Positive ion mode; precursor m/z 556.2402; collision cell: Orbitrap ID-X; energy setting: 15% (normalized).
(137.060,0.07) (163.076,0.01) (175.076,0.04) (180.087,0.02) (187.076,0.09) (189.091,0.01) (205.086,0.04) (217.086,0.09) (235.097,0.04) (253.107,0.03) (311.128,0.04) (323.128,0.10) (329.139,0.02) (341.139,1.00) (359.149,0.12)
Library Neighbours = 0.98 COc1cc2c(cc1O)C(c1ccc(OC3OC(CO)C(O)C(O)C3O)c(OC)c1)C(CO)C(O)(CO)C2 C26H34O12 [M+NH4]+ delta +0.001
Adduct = [M+NH4]+
Candidate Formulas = C15H30F4N10O5S (+1.2 ppm), C22H39ClF3O7P (-1.9 ppm), C26H34O12 (+2.5 ppm), C22H32Cl2N10O2 (-4.3 ppm), C19H35ClN8O6S (-4.7 ppm); 224 CHNOPSFCl formulas within 5 ppm
Formula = C26H34O12
